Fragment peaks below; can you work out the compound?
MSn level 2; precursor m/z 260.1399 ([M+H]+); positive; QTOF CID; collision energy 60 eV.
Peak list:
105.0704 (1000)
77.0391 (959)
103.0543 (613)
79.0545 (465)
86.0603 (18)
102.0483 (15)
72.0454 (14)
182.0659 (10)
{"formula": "C14H17N3O2", "smiles": "c1(C)onc(C)c1NC(=O)NC(C)c1ccccc1"}
